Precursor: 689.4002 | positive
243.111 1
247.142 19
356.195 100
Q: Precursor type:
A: [2M+Na]+
Q: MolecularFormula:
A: C18H27N3O3
Q: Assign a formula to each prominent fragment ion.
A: 356.195 C18H27N3NaO3+, 247.142 C12H20N2NaO2+
Q: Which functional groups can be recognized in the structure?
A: amide, methoxy, tertiary amine, pyridine, piperidine, pyrrolidine
Q: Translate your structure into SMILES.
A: COC1CC(C(=O)N2CCC(Oc3cc(C)ccn3)CC2)N(C)C1
Q: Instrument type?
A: Bruker timsTOF Pro 2
Q: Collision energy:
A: 60 eV
Q: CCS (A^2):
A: 284.0
